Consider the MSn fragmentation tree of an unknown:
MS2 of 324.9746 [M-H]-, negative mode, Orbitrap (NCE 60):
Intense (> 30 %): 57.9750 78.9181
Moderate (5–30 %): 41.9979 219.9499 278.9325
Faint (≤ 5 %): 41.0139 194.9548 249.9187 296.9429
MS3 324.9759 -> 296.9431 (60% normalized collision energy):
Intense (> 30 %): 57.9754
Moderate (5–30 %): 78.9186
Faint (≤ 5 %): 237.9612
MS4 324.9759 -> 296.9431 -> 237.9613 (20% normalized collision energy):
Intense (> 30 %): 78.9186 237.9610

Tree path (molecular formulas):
C11H10BrN4OS- -(C2H4)-> C9H6BrN4OS- -(CHNS)-> C8H5BrN3O-
FORMULA: C11H11BrN4OS
SMILES: CCSc1nc(=O)c(-c2cc(Br)ccc2N)n[nH]1
